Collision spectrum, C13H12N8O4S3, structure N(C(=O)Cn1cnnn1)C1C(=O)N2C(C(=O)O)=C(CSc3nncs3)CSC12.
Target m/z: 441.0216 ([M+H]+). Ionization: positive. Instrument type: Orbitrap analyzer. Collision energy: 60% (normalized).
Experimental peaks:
BEGIN PEAKS
{156.011, 1.00}
{139.032, 0.70}
{124.021, 0.96}
{120.068, 0.56}
{119.060, 0.43}
{112.039, 0.61}
{112.021, 0.70}
{107.060, 0.59}
{97.010, 0.81}
{96.055, 0.52}
{85.010, 0.52}
{80.049, 0.58}
END PEAKS
